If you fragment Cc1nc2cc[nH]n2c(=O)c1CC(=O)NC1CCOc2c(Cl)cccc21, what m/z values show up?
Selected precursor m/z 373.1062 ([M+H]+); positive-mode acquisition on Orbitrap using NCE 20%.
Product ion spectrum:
+++, > 30 %:
167.026 190.061 207.088
++, 5–30 %:
162.066
